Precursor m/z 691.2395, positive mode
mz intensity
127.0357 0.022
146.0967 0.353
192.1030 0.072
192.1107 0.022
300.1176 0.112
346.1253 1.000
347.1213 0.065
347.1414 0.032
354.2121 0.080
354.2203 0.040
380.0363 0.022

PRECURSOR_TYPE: [2M+H]+. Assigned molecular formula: C19H17F2NO3. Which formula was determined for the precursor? C38H35F4N2O6+. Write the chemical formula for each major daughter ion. 346.1253 C19H18F2NO3+; 146.0967 C10H12N+. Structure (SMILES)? O=C(Cc1cc(F)ccc1F)N1CCC(C(=O)O)(c2ccccc2)C1. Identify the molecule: 1-[2-(2,5-difluorophenyl)acetyl]-3-phenylpyrrolidine-3-carboxylic acid. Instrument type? Bruker timsTOF Pro 2. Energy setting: stepped 20/40/60 eV. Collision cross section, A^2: 256.5.
